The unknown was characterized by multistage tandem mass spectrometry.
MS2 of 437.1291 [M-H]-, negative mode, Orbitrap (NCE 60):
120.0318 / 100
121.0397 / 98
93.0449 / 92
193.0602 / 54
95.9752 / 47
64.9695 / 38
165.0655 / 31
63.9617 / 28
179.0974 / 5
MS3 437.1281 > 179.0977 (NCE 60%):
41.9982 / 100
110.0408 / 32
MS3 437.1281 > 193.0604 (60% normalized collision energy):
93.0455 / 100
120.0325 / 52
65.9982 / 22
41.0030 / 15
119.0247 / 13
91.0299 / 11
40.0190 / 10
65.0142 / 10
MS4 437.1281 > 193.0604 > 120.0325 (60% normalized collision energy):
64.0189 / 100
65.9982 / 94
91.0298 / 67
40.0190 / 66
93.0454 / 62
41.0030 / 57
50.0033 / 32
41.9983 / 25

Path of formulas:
C19H22FN4O5S- -(C10H13FN2O2S)-> C9H9N2O3- -(C3H5O2)-> C6H4N2O-
- Suggest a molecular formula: C19H23FN4O5S
- SMILES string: C1CN(C(=O)CN2C=C(C(=O)OCC)C(C)=NS2(=O)=O)CCN1c1ccc(F)cc1
